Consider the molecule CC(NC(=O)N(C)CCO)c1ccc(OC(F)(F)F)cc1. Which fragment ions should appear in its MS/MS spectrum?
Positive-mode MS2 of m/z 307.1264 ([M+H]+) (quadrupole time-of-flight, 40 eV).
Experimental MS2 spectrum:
mz	189.0527	169.0463	149.0406	123.0611	103.0548	101.0718	77.0392	76.0763
I	1000	21	53	154	969	22	128	279
ion	C9H8F3O+	C9H7F2O+	-	-	C8H7+	C4H9N2O+	-	C3H10NO+
Ion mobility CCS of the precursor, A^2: 170.6
